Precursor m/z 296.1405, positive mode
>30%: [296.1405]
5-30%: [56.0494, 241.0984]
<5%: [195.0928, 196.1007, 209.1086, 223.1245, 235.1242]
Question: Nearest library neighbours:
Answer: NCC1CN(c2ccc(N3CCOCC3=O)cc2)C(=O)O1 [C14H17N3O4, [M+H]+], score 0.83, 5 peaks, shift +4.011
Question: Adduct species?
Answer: [M+H]+
Question: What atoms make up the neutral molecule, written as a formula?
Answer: C14H18FN3O3
Question: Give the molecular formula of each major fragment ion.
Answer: 241.0984 C11H14FN2O3+, 209.1086 C11H14FN2O+, 196.1007 C10H13FN2O+, 195.0928 C10H12FN2O+, 56.0494 C3H6N+
Question: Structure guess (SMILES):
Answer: NCC1CN(c2ccc(N3CCOCC3)c(F)c2)C(=O)O1
Question: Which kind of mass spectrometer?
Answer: Orbitrap ID-X
Question: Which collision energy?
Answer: 20% (normalized)
